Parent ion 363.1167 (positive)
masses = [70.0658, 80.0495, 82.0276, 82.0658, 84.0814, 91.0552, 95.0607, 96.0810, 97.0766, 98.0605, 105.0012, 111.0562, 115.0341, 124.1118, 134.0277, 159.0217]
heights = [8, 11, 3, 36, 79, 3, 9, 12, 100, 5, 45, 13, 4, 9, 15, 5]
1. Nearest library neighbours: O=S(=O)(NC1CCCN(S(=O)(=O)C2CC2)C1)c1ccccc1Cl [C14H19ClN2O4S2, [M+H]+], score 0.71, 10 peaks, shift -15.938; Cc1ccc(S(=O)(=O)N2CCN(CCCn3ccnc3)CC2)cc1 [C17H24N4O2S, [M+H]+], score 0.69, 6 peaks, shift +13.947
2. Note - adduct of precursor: [M+H]+
3. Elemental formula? C13H22N4O4S2
4. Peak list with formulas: 134.0277 C4H8NO2S+, 105.0012 C3H5O2S+, 97.0766 C5H9N2+, 95.0607 C5H7N2+, 84.0814 C5H10N+, 82.0658 C5H8N+, 80.0495 C5H6N+, 70.0658 C4H8N+
5. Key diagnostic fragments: 84.0814 = tetrahydropyridinium (piperidine type)
6. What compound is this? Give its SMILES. Cc1cnn(C)c1S(=O)(=O)NC1CCCN(S(=O)(=O)C2CC2)C1
7. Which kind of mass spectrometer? Bruker timsTOF Pro 2
8. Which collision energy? 60 eV
9. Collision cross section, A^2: 172.1
